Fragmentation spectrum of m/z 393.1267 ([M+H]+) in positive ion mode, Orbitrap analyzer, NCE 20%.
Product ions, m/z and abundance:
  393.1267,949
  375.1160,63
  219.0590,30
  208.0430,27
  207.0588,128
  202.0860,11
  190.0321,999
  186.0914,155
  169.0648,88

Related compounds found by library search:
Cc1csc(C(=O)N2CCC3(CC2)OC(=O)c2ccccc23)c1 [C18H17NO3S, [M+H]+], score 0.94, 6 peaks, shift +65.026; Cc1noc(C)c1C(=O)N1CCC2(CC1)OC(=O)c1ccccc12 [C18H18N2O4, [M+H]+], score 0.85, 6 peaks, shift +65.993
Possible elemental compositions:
C22H20N2O3S (-0.1 ppm), C22H17F5O (-1.4 ppm), C25H16F4 (+1.6 ppm), C19H27ClF2S2 (-4.2 ppm); 83 CHNOPSFCl formulas within 5 ppm
MolecularFormula:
C22H20N2O3S
For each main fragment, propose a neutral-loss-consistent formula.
375.1160 C22H19N2O2S+, 207.0588 C10H11N2OS+, 190.0321 C10H8NOS+, 186.0914 C12H12NO+, 169.0648 C12H9O+
How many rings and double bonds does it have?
14
Q: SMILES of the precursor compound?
CCc1nc2ccc(C(=O)N3CCC4(CC3)OC(=O)c3ccccc34)cc2s1
